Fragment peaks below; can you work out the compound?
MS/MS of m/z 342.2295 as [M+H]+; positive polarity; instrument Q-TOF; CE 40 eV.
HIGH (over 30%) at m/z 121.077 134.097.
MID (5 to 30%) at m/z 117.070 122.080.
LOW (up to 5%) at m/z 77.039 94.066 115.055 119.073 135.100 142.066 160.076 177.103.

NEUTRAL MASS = 341.2216
FRAGMENTS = 160.076 C10H10NO+; 134.097 C9H12N+; 121.077 C7H9N2+; 117.070 C9H9+; 94.066 C6H8N+
FORMULA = C19H27N5O
SMILES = Cc1ccc(C(CNC(=O)NC2CCCc3cn[nH]c32)N(C)C)cc1
